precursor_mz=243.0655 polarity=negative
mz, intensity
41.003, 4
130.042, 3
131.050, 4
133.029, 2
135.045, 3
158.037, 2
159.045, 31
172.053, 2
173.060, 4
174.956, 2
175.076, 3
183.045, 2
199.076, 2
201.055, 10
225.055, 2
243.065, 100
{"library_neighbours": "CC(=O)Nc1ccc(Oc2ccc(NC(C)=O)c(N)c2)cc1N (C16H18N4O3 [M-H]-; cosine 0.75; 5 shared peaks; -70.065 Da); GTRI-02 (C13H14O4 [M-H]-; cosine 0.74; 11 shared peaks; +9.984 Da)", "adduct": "[M-H]-", "candidate_formulas": "C9H12F4O3 (+2.1 ppm), C14H12O4 (-3.2 ppm), C5H11F3N6S (+4.0 ppm), C6H14ClFN4O3 (-4.4 ppm); 10 CHNOPSFCl formulas within 5 ppm", "formula": "C14H12O4", "np_class": "Shikimates and Phenylpropanoids / Stilbenoids / Monomeric stilbenes", "name": "piceatannol", "smiles": "Oc1cc(O)cc(C=Cc2ccc(O)c(O)c2)c1", "reported_from": "Rheum rhaponticum, Rheum rhabarbarum, Vitis vinifera, Rheum undulatum, among others", "instrument": "Orbitrap ID-X", "collision_energy": "NCE 20/45/60 merged"}
